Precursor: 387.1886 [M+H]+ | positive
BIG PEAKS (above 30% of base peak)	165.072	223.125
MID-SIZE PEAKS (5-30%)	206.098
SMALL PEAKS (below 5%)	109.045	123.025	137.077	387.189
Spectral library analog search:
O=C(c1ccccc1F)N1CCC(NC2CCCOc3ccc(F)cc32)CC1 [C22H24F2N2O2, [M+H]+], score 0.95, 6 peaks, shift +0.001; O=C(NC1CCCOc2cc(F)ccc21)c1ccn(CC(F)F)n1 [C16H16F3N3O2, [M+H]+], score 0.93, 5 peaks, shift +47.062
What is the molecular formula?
C22H24F2N2O2
Compound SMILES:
c1cccc(C(=O)N2CCC(NC3CCCOc4cc(F)ccc43)CC2)c1F
What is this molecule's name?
N-(8-fluoro-2,3,4,5-tetrahydro-1-benzoxepin-5-yl)-1-(2-fluorobenzoyl)piperidin-4-amine
MS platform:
Bruker timsTOF Pro 2
CE:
20 eV
CCS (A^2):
186.5
